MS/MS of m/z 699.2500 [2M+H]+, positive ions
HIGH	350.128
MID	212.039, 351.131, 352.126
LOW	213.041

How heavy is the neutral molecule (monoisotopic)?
349.1209
MolecularFormula:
C15H19N5O3S
Fragment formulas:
350.128 C15H20N5O3S+
Instrument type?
Bruker timsTOF Pro 2
CE:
60 eV
Collision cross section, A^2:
240.4
